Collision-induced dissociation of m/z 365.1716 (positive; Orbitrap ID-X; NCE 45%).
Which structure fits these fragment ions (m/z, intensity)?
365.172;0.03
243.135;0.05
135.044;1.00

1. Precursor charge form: [M+H]+
2. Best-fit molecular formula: C19H20N6O2
3. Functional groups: benzene ring, piperidine, pyrimidine
4. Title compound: N-(1,3-benzodioxol-5-ylmethyl)-4-(piperidin-1-yl)pteridin-2-amine
5. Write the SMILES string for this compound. c12cc(CNc3nc(N4CCCCC4)c4nccnc4n3)ccc1OCO2
